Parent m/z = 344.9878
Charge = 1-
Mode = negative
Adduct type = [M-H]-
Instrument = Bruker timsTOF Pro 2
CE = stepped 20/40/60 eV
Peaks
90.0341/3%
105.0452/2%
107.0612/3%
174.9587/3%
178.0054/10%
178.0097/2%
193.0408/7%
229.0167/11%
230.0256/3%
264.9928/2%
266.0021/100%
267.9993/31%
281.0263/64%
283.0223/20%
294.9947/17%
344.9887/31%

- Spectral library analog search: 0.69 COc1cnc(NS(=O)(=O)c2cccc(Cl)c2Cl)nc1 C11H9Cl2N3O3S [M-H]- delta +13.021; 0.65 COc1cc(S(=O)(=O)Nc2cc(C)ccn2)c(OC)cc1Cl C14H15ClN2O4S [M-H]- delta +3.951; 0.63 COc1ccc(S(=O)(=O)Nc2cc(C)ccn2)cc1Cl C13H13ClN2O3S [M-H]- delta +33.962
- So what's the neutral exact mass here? 345.9946
- Candidate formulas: C13H12Cl2N2O3S (+1.5 ppm), C8H10F3N4O2PS2 (+4.6 ppm), C12H7FO11 (-6.3 ppm), C20H7FOS2 (+8.2 ppm); 142 CHNOPSFCl formulas within 10 ppm
- Give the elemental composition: C13H12Cl2N2O3S
- Which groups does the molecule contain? methoxy; sulfonamide; benzene ring; pyridine; aryl chloride
- Resolved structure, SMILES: COc1c(S(=O)(=O)Nc2ncccc2C)ccc(Cl)c1Cl
